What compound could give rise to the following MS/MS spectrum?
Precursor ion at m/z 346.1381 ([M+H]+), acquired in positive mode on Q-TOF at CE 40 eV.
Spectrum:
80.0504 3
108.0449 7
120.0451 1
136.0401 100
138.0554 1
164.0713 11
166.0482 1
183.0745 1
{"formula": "C15H18F3N3O3", "smiles": "CCOc1nc(C)ccc1C(=O)N1CC(C(N)=O)C(C(F)(F)F)C1"}
